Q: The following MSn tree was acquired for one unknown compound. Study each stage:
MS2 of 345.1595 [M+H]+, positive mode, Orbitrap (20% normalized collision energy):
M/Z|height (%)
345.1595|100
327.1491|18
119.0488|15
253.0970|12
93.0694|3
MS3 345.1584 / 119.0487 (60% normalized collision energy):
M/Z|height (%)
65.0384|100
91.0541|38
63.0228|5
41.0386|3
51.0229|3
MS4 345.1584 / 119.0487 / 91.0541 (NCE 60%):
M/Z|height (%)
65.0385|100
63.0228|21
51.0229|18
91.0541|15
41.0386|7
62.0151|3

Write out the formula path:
C22H21N2O2+, minus C14H14N2O gives C8H7O+, minus CO gives C7H7+
FORMULA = C22H20N2O2
SMILES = Cc1ccc(C(=O)Nc2cccc(NC(=O)c3ccc(C)cc3)c2)cc1
